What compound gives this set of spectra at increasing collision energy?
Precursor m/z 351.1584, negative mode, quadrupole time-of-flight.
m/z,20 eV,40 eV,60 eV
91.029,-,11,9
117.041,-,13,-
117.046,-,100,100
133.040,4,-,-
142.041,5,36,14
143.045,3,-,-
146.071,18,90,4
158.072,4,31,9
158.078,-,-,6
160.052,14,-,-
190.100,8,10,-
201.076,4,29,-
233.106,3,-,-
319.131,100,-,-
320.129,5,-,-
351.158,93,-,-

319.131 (C17H15N6O-) is most intense at low collision energy but is overtaken by 117.046 (C7H5N2-) at high collision energy.
- Precursor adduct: [M-H]-
- Top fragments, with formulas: 319.131 C17H15N6O-; 201.076 C10H9N4O-; 160.052 C8H6N3O-; 158.072 C9H8N3-; 146.071 C8H8N3-; 142.041 C8H4N3-; 117.046 C7H5N2-; 91.029 C5H3N2-
- Suggest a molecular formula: C18H20N6O2
- Candidate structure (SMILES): COC1CC(c2nc(C3CC3)n[nH]2)N(C(=O)c2cccc3nccn23)C1
- Proper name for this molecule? 3-cyclopropyl-5-[(2S,4R)-1-{imidazo[1,2-a]pyridine-5-carbonyl}-4-methoxypyrrolidin-2-yl]-1H-1,2,4-triazole
